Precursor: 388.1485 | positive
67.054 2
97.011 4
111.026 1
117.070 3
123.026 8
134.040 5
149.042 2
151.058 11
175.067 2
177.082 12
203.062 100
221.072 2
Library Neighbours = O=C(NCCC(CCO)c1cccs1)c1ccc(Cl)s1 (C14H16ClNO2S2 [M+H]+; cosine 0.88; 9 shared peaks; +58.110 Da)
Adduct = [M+H]+
Formula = C20H22FN3O2S
Groups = amide; alcohol; benzene ring; thiophene; pyrazole; aryl fluoride
Smiles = Cn1nc(-c2ccc(F)cc2)cc1C(=O)NCCC(CCO)c1cccs1
Instrument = Orbitrap ID-X
Collision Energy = NCE 45
